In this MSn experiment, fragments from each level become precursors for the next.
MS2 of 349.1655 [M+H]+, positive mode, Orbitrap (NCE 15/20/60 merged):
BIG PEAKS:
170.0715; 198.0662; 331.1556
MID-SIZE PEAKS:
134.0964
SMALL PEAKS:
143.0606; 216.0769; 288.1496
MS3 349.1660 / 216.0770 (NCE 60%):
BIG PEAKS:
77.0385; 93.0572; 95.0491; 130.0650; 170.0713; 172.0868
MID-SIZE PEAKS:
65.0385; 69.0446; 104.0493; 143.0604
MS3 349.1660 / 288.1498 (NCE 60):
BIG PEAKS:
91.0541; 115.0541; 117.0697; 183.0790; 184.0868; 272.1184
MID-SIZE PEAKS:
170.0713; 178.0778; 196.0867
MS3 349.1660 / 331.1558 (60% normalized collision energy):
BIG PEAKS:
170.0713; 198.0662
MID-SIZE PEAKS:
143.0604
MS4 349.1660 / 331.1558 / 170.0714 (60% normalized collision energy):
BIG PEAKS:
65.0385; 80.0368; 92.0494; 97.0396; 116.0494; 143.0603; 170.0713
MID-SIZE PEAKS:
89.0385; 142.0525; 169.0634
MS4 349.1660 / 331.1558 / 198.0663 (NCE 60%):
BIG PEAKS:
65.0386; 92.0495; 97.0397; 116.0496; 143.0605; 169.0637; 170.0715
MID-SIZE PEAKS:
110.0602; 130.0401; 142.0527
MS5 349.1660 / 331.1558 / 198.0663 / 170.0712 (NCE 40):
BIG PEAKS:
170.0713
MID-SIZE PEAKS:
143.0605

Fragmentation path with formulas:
C20H21N4O2+, minus CH3NO2 gives C19H18N3+
C20H21N4O2+, minus H2O gives C20H19N4O+, minus C10H11NO gives C10H8N3+
C20H21N4O2+, minus H2O gives C20H19N4O+, minus C9H11N gives C11H8N3O+, minus CO gives C10H8N3+
Q: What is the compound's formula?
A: C20H20N4O2
Q: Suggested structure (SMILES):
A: CC(NC(=O)c1ccc(Nc2ncccn2)cc1)C(O)c1ccccc1
